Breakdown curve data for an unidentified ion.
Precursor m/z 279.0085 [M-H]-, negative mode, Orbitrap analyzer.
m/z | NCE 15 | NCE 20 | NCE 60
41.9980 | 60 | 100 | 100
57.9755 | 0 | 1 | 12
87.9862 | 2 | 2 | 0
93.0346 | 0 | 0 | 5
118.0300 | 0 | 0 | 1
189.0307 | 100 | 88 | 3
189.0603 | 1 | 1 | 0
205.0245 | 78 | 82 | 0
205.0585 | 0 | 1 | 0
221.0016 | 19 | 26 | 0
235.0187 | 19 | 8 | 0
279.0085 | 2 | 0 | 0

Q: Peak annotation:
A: 235.0187 C10H7N2O3S-, 221.0016 C9H5N2O3S-, 189.0307 C9H5N2O3-
Q: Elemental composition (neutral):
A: C11H8N2O5S
Q: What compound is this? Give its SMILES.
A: O=C(O)CSc1nnc(-c2ccc3c(c2)OCO3)o1
